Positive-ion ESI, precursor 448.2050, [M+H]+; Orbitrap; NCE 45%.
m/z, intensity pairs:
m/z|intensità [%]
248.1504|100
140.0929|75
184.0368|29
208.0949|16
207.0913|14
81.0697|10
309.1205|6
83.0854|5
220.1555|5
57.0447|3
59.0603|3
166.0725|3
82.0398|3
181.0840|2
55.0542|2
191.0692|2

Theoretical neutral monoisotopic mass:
447.1994
Possible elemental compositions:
C18H25N9O5 (-0.3 ppm), C21H32F2NO5P (-2.0 ppm), C21H24F3N7O (-3.8 ppm), C18H27F6N3O3 (+4.6 ppm); 82 CHNOPSFCl formulas within 5 ppm
Write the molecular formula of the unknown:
C21H24F3N7O
Moieties:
amide, nitrile, benzene ring, trifluoromethyl
Report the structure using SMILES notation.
CNc1nc(C)nc(NC2CCCC(C(=O)NCc3ccc(C#N)cc3C(F)(F)F)C2)n1
